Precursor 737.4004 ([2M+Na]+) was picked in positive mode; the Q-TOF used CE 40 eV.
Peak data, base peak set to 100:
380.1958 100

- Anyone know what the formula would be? C20H27N3O3
